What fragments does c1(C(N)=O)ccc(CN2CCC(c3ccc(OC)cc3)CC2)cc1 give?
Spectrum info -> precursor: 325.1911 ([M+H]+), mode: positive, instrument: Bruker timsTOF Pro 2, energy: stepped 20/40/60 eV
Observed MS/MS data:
106.066 100 | 325.191 98 | 134.060 43 | 77.039 6 | 79.055 4 | 217.134 4
CCS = 189.9
